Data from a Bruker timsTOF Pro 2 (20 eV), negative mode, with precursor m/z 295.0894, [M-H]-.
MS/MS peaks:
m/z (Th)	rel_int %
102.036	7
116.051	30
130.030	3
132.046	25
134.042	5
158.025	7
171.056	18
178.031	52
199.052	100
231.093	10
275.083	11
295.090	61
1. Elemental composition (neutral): C17H13FN2O2
2. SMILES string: c1c(C#C)cccc1NC(=O)CNC(=O)c1ccccc1F
